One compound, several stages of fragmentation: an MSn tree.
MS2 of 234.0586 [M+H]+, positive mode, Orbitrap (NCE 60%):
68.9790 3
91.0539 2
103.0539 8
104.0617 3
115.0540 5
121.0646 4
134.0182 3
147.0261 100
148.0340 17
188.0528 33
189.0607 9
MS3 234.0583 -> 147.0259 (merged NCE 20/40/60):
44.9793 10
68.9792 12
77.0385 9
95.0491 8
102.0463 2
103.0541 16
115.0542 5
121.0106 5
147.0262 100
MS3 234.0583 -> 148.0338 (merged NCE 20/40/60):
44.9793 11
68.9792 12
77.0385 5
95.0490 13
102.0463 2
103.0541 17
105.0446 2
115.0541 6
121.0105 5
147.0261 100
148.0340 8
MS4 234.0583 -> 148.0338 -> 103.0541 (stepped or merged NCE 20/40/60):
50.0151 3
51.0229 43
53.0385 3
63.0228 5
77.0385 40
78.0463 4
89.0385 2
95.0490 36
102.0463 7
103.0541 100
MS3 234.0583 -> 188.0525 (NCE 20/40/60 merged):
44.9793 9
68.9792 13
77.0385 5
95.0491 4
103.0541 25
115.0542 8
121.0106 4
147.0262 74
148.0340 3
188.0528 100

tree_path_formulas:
C12H12NO2S+ -(CH2O2)-> C11H10NS+
Suggest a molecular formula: C12H11NO2S
Canonical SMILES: Cc1nc(-c2ccc(CC(=O)O)cc2)cs1
